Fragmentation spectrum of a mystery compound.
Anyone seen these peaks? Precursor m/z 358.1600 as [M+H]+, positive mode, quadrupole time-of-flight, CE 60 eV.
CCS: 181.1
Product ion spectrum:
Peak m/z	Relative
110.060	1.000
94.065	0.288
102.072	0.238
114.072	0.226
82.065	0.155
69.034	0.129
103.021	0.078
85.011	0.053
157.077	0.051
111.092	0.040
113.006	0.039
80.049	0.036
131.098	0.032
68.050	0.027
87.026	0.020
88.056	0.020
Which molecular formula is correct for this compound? C16H24FN3O3S
What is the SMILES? Cc1nc(CN2CC(F)CC2CNC(=O)C2(O)CCSC2)oc1C
